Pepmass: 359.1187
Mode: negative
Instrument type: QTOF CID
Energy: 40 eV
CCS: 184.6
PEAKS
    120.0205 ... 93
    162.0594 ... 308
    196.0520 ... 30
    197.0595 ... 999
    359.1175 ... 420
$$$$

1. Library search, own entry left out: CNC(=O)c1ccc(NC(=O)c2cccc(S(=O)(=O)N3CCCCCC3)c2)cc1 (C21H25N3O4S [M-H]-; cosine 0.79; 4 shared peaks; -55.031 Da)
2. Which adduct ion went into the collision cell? [M-H]-
3. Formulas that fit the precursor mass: C17H20N4O3S (+1.0 ppm), C14H18F6N2O2 (-3.5 ppm), C22H17FN2O2 (-4.0 ppm), C10H20F3N6O3P (-7.5 ppm); 96 CHNOPSFCl formulas within 10 ppm
4. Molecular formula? C17H20N4O3S
5. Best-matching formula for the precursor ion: C17H19N4O3S-
6. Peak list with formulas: 162.0594 C6H12NO2S-; 120.0205 C5H2N3O-
7. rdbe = 10
8. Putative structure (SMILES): O=C(Nc1ccncn1)c1cccc(S(=O)(=O)N2CCCCCC2)c1
